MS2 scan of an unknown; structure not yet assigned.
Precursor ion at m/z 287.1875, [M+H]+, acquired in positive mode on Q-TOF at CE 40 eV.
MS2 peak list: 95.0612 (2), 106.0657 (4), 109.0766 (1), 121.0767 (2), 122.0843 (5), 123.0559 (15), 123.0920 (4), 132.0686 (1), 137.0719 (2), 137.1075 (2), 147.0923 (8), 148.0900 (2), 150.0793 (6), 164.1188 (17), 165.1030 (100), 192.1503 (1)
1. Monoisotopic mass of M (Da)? 286.1794
2. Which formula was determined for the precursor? C16H23N4O+
3. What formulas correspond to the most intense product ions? 165.1030 C9H13N2O+, 164.1188 C9H14N3+, 150.0793 C8H10N2O+, 147.0923 C9H11N2+, 123.0920 C7H11N2+, 123.0559 C6H7N2O+, 122.0843 C7H10N2+, 106.0657 C7H8N+
4. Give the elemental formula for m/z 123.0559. C6H7N2O+
5. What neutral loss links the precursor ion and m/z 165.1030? C7H10N2
6. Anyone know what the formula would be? C16H22N4O
7. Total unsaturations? 8
8. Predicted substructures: amide, pyridine, pyrazole
9. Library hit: 3-tert-butyl-N-ethyl-1-methyl-N-(pyridin-4-yl)-1H-pyrazole-4-carboxamide
10. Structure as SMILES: CCN(C(=O)c1cn(C)nc1C(C)(C)C)c1ccncc1
